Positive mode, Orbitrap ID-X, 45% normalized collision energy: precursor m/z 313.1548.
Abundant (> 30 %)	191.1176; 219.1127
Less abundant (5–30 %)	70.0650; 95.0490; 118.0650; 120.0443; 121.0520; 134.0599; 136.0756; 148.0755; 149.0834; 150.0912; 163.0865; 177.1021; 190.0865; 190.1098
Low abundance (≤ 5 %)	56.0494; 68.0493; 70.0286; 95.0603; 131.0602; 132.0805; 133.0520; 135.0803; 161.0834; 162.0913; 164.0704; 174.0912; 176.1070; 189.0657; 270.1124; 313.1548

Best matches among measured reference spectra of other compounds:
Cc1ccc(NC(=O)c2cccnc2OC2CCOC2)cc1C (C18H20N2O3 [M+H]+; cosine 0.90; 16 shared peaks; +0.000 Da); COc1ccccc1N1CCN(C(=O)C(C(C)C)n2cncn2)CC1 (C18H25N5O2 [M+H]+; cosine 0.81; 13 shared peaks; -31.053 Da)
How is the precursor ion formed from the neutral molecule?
[M+H]+
Anyone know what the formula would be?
C18H20N2O3
Peak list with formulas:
219.1127 C12H15N2O2+, 191.1176 C11H15N2O+, 190.1098 C11H14N2O+
Groups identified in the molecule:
methoxy, aniline nitrogen, carbamate, benzene ring, piperazine
Resolved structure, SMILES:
COc1ccccc1N1CCN(C(=O)Oc2ccccc2)CC1
